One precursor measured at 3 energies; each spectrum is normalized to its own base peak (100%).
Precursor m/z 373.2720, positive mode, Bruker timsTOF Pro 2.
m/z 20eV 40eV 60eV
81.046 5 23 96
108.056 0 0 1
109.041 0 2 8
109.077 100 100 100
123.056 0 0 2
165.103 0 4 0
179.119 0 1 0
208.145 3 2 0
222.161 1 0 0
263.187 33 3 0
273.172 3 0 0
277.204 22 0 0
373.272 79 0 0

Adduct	[M+H]+
Fragments	277.204 C15H25N4O+, 263.187 C14H23N4O+, 109.077 C6H9N2+, 81.046 C4H5N2+
Formula	C20H32N6O
Smiles	CC(CC)n1nc(C(=O)N2CCCN(Cc3cnn(CC)c3)CC2)cc1C
